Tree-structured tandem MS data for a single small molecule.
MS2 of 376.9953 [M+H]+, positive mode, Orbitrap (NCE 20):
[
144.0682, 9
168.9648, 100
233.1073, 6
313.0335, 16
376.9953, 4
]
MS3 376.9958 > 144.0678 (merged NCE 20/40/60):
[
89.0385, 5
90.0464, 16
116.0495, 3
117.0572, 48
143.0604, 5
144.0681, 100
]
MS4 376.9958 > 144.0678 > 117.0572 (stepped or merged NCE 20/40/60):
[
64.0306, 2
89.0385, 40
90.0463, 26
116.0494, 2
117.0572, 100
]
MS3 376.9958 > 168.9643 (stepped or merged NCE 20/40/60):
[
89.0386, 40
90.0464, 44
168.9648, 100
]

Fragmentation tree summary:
C16H14BrN2O2S+ -(C7H6BrO2S)-> C9H8N2+ -(CHN)-> C8H7N+
C16H14BrN2O2S+ -(C9H8N2O2S)-> C7H6Br+
What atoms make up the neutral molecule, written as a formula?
C16H13BrN2O2S
Candidate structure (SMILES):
c1cc(CS(=O)(=O)Nc2cccc3cccnc23)ccc1Br
Identified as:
(4-bromophenyl)-N-(8-quinolinyl)methanesulfonamide
